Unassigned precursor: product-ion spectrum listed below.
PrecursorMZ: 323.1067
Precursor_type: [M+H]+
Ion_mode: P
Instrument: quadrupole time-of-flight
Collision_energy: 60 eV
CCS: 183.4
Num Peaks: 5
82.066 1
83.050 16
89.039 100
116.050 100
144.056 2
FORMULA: C15H18N2O4S
NAME: 4-{2,9-dioxa-6-azaspiro[4.5]decane-6-sulfonyl}-2-methylbenzonitrile
SMILES: Cc1cc(S(=O)(=O)N2CCOCC23CCOC3)ccc1C#N
